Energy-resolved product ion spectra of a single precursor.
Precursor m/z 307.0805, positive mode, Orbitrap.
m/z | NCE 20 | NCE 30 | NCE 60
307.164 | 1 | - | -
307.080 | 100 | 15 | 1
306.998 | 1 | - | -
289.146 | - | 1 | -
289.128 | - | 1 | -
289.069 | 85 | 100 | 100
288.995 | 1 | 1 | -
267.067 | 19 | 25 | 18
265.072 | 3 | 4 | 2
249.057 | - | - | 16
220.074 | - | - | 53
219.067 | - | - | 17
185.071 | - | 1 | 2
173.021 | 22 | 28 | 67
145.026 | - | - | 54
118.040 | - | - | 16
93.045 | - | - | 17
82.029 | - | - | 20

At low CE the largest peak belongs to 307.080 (C14H10F3N4O+); by high CE, 289.069 (C14H8F3N4+) is largest.
Question: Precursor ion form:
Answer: [M+H]+
Question: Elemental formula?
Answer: C14H9F3N4O
Question: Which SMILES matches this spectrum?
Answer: c1ccc(C(F)(F)F)c(C(=O)Nc2cccn3ncnc23)c1
Question: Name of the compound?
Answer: N-{[1,2,4]TRIAZOLO[1,5-A]PYRIDIN-8-YL}-2-(TRIFLUOROMETHYL)BENZAMIDE
